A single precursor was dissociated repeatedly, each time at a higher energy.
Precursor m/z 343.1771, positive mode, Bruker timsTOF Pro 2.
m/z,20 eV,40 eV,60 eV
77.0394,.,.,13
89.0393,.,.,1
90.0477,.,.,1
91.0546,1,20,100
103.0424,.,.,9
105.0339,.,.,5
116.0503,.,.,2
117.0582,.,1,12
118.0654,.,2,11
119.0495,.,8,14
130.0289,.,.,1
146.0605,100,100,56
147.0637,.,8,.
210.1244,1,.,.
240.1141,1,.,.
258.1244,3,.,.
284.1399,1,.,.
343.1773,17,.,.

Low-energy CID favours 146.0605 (C9H8NO+), whereas high-energy CID favours 91.0546 (C7H7+).
ADDUCT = [M+H]+
FORMULA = C18H22N4O3
SMILES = CCn1cc(OC2COCC2NCc2ccc(OC)c(C#N)c2)cn1
